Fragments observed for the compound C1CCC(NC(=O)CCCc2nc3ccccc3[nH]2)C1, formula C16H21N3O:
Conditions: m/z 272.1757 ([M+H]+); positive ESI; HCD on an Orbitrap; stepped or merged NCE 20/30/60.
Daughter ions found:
187.087 999
159.092 550
272.176 412
186.103 122
145.076 93
132.068 84
131.060 49
92.049 21
72.044 20
